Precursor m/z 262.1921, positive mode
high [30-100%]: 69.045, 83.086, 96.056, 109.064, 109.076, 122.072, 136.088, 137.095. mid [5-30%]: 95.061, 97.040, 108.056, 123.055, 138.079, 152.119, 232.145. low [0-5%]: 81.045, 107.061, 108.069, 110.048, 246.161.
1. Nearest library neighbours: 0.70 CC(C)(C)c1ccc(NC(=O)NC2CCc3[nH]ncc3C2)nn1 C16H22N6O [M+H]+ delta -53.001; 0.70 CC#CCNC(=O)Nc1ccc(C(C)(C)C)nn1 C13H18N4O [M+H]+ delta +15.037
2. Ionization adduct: [M+H]+
3. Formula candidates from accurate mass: C12H24FN3O2 (-1.7 ppm), C15H23N3O (+2.7 ppm), C13H28NO2P (-3.6 ppm); 5 CHNOPSFCl formulas within 10 ppm
4. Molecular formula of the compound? C15H23N3O
5. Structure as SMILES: CC1(C(=O)Nc2cnc(C(C)(C)C)nc2)CCCC1
6. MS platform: Bruker timsTOF Pro 2
7. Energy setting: 60 eV
8. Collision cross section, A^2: 172.3
